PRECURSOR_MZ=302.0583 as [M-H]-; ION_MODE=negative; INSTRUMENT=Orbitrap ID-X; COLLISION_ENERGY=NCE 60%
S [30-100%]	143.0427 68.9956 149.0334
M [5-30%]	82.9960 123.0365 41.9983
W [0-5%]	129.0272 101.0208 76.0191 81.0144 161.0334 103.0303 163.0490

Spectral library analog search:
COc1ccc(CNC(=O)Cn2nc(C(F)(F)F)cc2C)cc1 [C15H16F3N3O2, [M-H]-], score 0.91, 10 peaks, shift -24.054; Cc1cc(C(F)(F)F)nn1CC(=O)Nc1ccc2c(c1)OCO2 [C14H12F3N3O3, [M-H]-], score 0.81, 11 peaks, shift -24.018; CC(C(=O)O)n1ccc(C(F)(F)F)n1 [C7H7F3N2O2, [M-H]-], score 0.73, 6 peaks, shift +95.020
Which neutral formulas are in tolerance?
C14H10FN3O4 (+0.1 ppm), C11H15Cl2N5O (+0.7 ppm), C12H12F3N3OS (+0.9 ppm), C11H11F2N3O5 (-3.6 ppm), C9H20Cl2N3O2P (-4.8 ppm); 27 CHNOPSFCl formulas within 5 ppm
Which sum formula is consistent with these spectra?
C12H12F3N3OS
Which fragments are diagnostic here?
41.9983 = cyanate
Give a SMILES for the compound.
Cc1cc(C(F)(F)F)nn1CC(=O)NCc1cccs1
